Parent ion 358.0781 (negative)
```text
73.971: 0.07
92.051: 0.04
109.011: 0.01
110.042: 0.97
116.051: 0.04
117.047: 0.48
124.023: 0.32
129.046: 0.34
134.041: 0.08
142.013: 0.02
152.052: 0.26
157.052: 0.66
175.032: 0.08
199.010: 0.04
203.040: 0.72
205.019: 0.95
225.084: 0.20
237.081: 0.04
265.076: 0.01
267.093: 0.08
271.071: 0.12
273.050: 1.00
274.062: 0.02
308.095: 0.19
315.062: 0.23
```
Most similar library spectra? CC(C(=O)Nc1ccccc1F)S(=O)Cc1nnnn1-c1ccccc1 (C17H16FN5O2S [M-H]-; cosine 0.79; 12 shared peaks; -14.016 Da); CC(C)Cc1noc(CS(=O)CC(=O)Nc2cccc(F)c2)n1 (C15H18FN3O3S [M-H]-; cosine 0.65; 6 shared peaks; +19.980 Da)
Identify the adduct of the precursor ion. [M-H]-
Suggest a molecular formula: C16H14FN5O2S
Which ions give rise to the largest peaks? 205.019 C8H5N4OS-, 203.040 C9H7N4S-, 157.052 C8H5N4-, 152.052 C8H7FNO-, 134.041 C8H5FN-, 110.042 C6H5FN-, 92.051 C6H6N-, 73.971 CNOS-
RDBE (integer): 12
Compound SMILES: O=C(CS(=O)Cc1nnnn1-c1ccccc1)Nc1cccc(F)c1
Instrument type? Bruker timsTOF Pro 2
CE: 20 eV
CCS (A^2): 174.4
